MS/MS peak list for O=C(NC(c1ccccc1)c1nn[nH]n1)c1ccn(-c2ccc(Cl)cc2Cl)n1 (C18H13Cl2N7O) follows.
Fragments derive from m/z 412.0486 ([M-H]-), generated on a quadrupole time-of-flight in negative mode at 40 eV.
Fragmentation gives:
{139.0308, 0.15} C9H3N2-; {159.9722, 0.04}; {175.0072, 0.59} C9H4ClN2-; {183.9688, 0.02}; {210.9832, 1.00} C9H5Cl2N2-
Ion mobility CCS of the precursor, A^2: 206.6
